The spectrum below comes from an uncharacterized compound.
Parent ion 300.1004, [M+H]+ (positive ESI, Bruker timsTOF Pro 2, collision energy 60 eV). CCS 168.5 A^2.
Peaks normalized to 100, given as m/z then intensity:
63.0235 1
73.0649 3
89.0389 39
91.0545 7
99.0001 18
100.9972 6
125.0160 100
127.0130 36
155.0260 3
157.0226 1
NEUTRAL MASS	299.0924
PRECURSOR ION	C14H19ClNO4+
FRAGMENTS	155.0260 C8H8ClO+, 125.0160 C7H6Cl+, 99.0001 C5H4Cl+, 91.0545 C7H7+, 89.0389 C7H5+
DIAGNOSTIC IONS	125.0160 = chlorobenzyl, 91.0545 = benzyl/tropylium
FORMULA	C14H18ClNO4
RDBE	6
GROUPS	ester; amide; methoxy; benzene ring; aryl chloride
NAME	methyl 2-[2-(5-chloro-2-methoxyphenyl)acetamido]-2-methylpropanoate
SMILES	c1(CC(=O)NC(C)(C)C(=O)OC)cc(Cl)ccc1OC
